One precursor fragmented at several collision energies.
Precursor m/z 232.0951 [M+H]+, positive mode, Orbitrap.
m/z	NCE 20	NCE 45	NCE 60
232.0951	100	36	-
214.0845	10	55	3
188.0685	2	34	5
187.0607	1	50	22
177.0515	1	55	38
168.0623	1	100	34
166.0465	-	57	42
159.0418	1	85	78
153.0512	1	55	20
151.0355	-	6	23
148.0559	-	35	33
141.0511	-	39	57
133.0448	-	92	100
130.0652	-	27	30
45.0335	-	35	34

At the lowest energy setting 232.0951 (C11H13F3NO+) is the base peak; at the highest, 133.0448 (C9H6F+) is.
- Major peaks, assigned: 214.0845 C11H11F3N+, 188.0685 C9H9F3N+, 187.0607 C9H8F3N+, 177.0515 C11H7F2+, 168.0623 C9H8F2N+, 166.0465 C9H6F2N+, 159.0418 C8H6F3+, 153.0512 C9H7F2+
- Molecular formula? C11H12F3NO
- Any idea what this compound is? Flumexadol
- Identify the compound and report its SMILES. FC(F)(F)c1cccc(C2CNCCO2)c1
